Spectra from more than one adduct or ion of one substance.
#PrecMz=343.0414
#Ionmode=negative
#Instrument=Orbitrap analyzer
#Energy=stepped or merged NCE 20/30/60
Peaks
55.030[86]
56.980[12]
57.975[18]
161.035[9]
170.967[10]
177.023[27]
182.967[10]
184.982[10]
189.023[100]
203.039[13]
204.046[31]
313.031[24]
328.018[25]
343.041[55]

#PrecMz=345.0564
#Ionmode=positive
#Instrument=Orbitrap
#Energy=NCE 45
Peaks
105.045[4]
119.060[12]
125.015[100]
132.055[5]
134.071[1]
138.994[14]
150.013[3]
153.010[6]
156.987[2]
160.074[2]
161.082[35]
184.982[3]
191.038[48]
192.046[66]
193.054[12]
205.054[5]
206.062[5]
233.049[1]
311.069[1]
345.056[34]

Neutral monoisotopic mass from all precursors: 344.0487 from 343.0414 as [M-H]-; 344.0491 from 345.0564 as [M+H]+.
- Formula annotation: C16H13ClN4OS
- Interpreted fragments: from the [M+H]+ precursor, 192.046 C8H8N4S+; 191.038 C8H7N4S+; 161.082 C8H9N4+; 138.994 C7H4ClO+; 125.015 C7H6Cl+
- SMILES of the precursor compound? Cn1c(SCC(=O)c2ccc(Cl)cc2)nnc1-c1cccnc1
- Annotated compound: 1-(4-chlorophenyl)-2-{[4-methyl-5-(3-pyridinyl)-4H-1,2,4-triazol-3-yl]sulfanyl}ethanone
